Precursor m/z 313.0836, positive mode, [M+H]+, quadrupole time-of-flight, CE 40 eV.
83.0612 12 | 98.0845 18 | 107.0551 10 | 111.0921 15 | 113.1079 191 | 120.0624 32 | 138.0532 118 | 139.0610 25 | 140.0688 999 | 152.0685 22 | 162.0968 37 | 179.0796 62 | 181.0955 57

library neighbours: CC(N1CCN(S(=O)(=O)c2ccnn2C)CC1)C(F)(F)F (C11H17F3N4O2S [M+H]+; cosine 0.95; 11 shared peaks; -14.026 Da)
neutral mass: 312.0755
formula: C11H15F3N2O3S
smiles: CC(N1CCN(S(=O)(=O)c2ccco2)CC1)C(F)(F)F
